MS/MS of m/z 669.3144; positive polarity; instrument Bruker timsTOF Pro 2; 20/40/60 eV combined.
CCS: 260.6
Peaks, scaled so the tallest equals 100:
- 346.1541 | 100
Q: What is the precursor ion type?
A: [2M+Na]+
Q: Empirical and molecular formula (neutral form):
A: C19H21N3O2
Q: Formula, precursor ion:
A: C38H42N6NaO4+
